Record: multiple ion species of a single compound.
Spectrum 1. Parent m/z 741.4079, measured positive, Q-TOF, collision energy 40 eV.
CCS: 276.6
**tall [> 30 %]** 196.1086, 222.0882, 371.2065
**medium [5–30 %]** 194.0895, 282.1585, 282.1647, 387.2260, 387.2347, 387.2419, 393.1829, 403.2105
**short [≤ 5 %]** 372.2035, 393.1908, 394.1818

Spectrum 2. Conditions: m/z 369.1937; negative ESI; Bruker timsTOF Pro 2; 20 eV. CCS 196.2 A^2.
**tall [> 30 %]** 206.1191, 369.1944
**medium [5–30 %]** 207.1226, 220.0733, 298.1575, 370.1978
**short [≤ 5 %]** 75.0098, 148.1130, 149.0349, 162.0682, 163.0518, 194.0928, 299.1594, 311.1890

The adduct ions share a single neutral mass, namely 370.2003 from 741.4079 as [2M+H]+, 370.2010 from 369.1937 as [M-H]-.
FORMULA: C20H26N4O3
FRAGMENTS: from the [2M+H]+ precursor, 371.2065 C20H27N4O3+, 282.1585 C17H20N3O+, 222.0882 C10H12N3O3+, 196.1086 C9H14N3O2+
SMILES: CCc1ccc(CC)c(NC(=O)C2OCC(=O)N(C)C2c2cnn(C)c2)c1
